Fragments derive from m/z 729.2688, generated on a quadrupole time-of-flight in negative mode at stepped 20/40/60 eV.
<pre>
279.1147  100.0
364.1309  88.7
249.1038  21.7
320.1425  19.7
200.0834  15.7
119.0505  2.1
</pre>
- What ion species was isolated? [2M-H]-
- Based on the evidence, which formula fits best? C20H19N3O4
- What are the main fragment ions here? 364.1309 C20H18N3O4-; 200.0834 C11H10N3O-
- Degree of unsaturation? 13
- functional_groups: carboxylic acid; amide; methoxy; benzene ring; pyrazole
- Tentative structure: COc1ccc(CNC(=O)c2ccc(-n3nccc3C)cc2)cc1C(=O)O
